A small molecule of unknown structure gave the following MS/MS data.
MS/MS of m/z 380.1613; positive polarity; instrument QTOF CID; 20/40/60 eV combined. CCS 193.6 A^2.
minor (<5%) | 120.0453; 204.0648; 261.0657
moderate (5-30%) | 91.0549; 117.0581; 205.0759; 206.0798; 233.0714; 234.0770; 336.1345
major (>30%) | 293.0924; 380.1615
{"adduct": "[M+H]+", "formula": "C21H21N3O4", "smiles": "COC(=O)c1ccc2c(=O)n(-c3ccc(C)cc3)c(N3CCOCC3)nc2c1", "name": "methyl 3-(4-methylphenyl)-2-(morpholin-4-yl)-4-oxo-3,4-dihydroquinazoline-7-carboxylate"}
